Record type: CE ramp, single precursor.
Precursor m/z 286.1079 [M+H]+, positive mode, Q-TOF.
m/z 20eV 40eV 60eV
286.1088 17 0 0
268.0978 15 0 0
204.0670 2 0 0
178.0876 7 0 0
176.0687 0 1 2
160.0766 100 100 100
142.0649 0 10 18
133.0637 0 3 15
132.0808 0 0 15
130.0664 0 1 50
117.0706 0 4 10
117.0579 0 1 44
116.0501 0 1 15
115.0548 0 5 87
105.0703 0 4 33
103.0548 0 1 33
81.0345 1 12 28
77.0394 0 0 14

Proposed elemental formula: C16H15NO4
In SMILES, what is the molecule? O=C(O)c1cccc2c1CN(C(=O)Cc1ccoc1)CC2
